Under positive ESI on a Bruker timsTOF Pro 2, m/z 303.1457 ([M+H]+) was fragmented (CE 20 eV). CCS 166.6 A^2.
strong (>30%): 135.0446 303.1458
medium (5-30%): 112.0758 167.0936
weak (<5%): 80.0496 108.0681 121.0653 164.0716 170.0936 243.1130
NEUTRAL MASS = 302.1379
FORMULA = C15H18N4O3
RDBE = 9
SMILES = COC1CN(Cc2cccc3c2OCO3)CC1c1c[nH]nn1
